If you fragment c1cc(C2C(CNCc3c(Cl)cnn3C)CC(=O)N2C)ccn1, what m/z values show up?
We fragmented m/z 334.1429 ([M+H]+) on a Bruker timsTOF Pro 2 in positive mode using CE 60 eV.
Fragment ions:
80.051	12
105.046	18
129.022	100
130.066	37
147.092	13
175.088	9
CCS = 176.5
